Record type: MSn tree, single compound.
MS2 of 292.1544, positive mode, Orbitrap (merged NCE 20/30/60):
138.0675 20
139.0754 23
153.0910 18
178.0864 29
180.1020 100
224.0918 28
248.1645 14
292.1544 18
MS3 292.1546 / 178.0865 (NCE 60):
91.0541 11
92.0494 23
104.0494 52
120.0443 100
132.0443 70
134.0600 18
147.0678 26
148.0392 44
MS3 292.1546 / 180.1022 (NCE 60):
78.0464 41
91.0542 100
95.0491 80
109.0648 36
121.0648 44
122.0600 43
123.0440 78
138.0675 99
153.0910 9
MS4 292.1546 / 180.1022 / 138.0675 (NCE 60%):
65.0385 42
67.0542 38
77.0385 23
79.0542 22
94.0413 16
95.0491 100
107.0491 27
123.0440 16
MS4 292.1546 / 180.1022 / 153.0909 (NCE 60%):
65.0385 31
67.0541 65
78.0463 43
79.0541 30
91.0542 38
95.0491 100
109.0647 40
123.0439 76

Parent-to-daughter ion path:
C16H22NO4+, minus C6H10O2 gives C10H12NO2+
C16H22NO4+, minus C6H8O2 gives C10H14NO2+, minus C2H4N gives C8H10O2+
C16H22NO4+, minus C6H8O2 gives C10H14NO2+, minus CHN gives C9H13O2+
Adduct	[M+H]+
Formula	C16H21NO4
Smiles	OC(=O)C(c1cc(OC)cc(OC)c1)N1CC=C(C)CC1
